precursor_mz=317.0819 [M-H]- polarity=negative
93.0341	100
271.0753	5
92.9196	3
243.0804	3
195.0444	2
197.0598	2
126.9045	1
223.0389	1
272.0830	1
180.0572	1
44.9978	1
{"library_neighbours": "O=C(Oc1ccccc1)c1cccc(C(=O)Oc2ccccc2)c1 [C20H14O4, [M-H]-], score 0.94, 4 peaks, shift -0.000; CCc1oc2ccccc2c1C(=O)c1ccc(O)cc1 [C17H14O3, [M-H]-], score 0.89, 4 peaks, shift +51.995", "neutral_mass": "318.0892", "formula": "C20H14O4", "class": "Benzofurans / Benzofuranones", "smiles": "O=C1OC(c2ccc(O)cc2)(c2ccc(O)cc2)c2ccccc21", "name": "phenolphthalein", "instrument": "Orbitrap ID-X", "collision_energy": "NCE 60%"}
